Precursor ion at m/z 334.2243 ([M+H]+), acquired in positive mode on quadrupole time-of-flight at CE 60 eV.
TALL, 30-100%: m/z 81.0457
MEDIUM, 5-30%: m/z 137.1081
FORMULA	C17H27N5O2
GROUPS	alcohol, tertiary amine, pyrrolidine, pyrazole
SMILES	CCn1cc(OC2CN(Cc3cnn(CC(C)C)c3)CC2O)cn1
